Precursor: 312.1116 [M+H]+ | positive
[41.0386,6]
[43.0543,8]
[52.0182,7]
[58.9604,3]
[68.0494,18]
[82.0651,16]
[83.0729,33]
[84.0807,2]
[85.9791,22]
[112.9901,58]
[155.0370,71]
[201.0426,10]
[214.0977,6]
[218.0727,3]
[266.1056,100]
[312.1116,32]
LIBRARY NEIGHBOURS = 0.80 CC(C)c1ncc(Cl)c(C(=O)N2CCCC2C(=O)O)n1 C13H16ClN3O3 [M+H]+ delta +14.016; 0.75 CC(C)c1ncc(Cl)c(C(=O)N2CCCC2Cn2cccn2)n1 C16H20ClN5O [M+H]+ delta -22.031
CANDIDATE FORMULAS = C14H18ClN3O3 (+2.1 ppm), C12H23ClNO4P (-3.2 ppm), C10H11F2N9O (-3.7 ppm), C12H14FN5O4 (+4.3 ppm), C12H14F5N3O (-4.4 ppm); 19 CHNOPSFCl formulas within 5 ppm
FORMULA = C14H18ClN3O3
SMILES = CC(C)c1ncc(Cl)c(C(=O)N2CCC(C)(C(=O)O)C2)n1
INSTRUMENT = Orbitrap ID-X, MSn scans merged into one pseudo-MS2
COLLISION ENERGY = stepped or merged NCE 20/30/40/60
